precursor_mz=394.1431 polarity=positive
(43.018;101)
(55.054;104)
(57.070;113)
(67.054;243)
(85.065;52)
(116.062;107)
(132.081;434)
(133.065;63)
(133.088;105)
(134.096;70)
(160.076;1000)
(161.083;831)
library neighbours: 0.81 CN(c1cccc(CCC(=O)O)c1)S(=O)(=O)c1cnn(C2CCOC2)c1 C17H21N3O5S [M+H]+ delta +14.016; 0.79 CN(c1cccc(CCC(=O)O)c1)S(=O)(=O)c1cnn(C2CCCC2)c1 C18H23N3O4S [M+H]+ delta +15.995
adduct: [M+H]+
neutral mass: 393.1358
formula: C18H23N3O5S
smiles: CN(c1cccc(CCC(=O)O)c1)S(=O)(=O)c1cnn(C2CCOCC2)c1
instrument: Orbitrap ID-X
collision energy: NCE 60
